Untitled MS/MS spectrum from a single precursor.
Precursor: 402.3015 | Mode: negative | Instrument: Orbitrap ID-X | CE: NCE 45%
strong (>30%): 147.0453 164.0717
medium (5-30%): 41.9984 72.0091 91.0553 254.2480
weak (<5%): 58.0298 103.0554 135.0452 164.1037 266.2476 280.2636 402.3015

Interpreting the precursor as [M-H]- gives M = 402.3015 + 1.0073, i.e. 403.3088 Da.
My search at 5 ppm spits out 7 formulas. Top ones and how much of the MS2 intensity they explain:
C25H41NO3 +0.3 ppm, 100%
C18H41N7OS -1.4 ppm, 96%
C20H42ClN5O +2.4 ppm, 84%
C19H42N5O2P +2.9 ppm, 32%
C25H41NO3 explains m/z 72.0091 as C2H2NO2-, a fragment for which C18H41N7OS has no subformula.
The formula C25H41NO3 best accounts for the observed fragments, at +0.3 ppm and RDBE 6.
Fragments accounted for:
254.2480 C16H32NO-, loss of C9H8O2
164.0717 C9H10NO2-, loss of C16H30O
147.0453 C9H7O2-, loss of C16H33NO
91.0553 C7H7-, loss of C18H33NO3
72.0091 C2H2NO2-, loss of C23H38O
41.9984 CNO-, loss of C24H40O2; cyanate
Assign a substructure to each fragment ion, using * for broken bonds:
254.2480 *NC(=O)CCCCCCCCCCCCC(C)C
164.0717 *NC(Cc1ccccc1)C(=O)O
147.0453 *C(Cc1ccccc1)C(=O)O
91.0553 *Cc1ccccc1
The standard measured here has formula C25H41NO3 and structure CC(C)CCCCCCCCCCCCC(=O)NC(Cc1ccccc1)C(=O)O.
